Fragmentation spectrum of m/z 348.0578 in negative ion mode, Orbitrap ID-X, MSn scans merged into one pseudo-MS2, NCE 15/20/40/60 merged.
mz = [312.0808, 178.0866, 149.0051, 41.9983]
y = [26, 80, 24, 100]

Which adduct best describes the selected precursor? [M-H]-. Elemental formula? C16H16ClN3O2S. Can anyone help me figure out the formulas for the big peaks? 312.0808 C16H14N3O2S-; 178.0866 C10H12NO2-; 149.0051 C6H3N3S-; 41.9983 CNO-. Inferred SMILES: CCCOc1ccc(C(=O)NC(=S)Nc2cccnc2Cl)cc1.
